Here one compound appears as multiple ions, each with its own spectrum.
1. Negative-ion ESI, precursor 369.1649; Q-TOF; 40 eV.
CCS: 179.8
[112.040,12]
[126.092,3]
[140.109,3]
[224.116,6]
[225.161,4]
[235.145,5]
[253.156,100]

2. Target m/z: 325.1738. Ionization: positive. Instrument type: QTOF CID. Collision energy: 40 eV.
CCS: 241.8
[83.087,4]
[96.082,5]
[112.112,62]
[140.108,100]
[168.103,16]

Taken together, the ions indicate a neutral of 324.1667 from 369.1649 as [M+HCOO]-, 324.1665 from 325.1738 as [M+H]+.
{"formula": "C14H23F3N2O3", "fragments": "from the [M+HCOO]- precursor, 253.156 C13H21N2O3-, 235.145 C13H19N2O2-, 225.161 C12H21N2O2-, 224.116 C11H16N2O3-, 112.040 C5H6NO2-", "smiles": "CCC(NC(=O)CN1CCCCCCC1=O)C(O)C(F)(F)F", "name": "2-(2-oxoazocan-1-yl)-N-(1,1,1-trifluoro-2-hydroxypentan-3-yl)acetamide"}
